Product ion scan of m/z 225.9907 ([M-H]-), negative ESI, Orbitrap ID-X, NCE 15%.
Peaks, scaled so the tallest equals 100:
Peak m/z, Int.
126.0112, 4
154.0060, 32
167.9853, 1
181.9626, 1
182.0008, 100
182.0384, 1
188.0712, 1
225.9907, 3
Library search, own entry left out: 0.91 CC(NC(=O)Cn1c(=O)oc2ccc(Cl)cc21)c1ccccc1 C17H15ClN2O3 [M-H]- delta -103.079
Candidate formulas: C7H2FN3O5 (+0.6 ppm), C6H8F2NO2PS (-0.7 ppm), C9H6ClNO4 (-2.5 ppm), C8H6FN3S2 (-3.3 ppm); 8 CHNOPSFCl formulas within 5 ppm
Neutral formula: C9H6ClNO4
Which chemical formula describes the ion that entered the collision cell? C9H5ClNO4-
Q: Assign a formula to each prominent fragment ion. 182.0008 C8H5ClNO2-; 154.0060 C7H5ClNO-; 126.0112 C6H5ClN-
What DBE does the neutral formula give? 7
Propose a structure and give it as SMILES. O=C(O)Cn1c(=O)oc2ccc(Cl)cc21
Compound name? (5-Chloro-2-oxo-benzooxazol-3-yl)-acetic acid
